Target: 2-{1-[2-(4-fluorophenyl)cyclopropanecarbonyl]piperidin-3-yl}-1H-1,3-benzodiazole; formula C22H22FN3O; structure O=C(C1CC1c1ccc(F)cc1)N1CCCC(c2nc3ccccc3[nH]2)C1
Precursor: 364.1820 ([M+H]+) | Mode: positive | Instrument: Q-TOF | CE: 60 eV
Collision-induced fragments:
large [above 30% of base peak]: 115.0549 / 135.0613 / 145.0456 / 173.1085
medium [5-30%]: 109.0457 / 125.0396 / 131.0614 / 132.0691 / 133.0457 / 133.0769 / 145.0770 / 163.0561 / 169.0768 / 170.0846 / 173.0512 / 185.1082
